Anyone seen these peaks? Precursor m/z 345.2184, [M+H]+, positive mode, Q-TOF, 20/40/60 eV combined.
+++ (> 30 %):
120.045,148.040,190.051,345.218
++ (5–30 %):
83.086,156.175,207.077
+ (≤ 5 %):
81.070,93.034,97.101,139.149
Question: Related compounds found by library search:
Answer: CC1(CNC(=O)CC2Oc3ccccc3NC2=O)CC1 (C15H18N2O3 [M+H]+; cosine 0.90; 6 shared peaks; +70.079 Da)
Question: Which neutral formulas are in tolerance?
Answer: C11H30FN6O3P (+3.0 ppm), C20H28N2O3 (+3.3 ppm), C14H30F2N2O5 (-3.4 ppm), C17H29F5O (-7.9 ppm), C17H30ClFN4 (-9.2 ppm); 26 CHNOPSFCl formulas within 10 ppm
Question: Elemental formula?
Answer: C20H28N2O3
Question: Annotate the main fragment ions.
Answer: 207.077 C10H11N2O3+; 190.051 C10H8NO3+; 148.040 C8H6NO2+; 120.045 C7H6NO+; 83.086 C6H11+
Question: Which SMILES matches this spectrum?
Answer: CC(C)(C)C1CCCCC1NC(=O)CC1Oc2ccccc2NC1=O
